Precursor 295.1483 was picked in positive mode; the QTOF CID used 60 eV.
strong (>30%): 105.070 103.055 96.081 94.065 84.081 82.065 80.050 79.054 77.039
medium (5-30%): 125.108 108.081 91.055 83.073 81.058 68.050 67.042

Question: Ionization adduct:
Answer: [M+H]+
Question: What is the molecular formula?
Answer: C15H22N2O2S
Question: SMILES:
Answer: CCc1ccccc1S(=O)(=O)N1CCCC2CNCC21
